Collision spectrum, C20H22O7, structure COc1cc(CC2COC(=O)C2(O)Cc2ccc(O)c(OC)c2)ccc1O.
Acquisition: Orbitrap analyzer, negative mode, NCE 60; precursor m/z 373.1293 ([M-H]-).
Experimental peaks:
TALL (> 30 %) at m/z 99.0081,122.0366,163.0392,164.0470,179.0704.
MEDIUM (5–30 %) at m/z 55.0183,71.0132,108.0210,109.0288,121.0288,123.0444,135.0444,136.0522,147.0443,148.0522,177.0548.
